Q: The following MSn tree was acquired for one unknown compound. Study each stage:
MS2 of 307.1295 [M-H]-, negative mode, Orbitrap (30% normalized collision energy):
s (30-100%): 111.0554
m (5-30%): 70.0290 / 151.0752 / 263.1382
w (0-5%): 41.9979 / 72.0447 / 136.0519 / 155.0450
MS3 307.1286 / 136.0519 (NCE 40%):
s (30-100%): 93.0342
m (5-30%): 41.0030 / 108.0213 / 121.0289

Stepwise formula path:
C15H19N2O5-, minus C7H11N2O3 gives C8H8O2-
- MolecularFormula: C15H20N2O5
- Enter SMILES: C1CN(Cc2cc(OC)cc(OC)c2)C(CC(=O)O)C(=O)N1
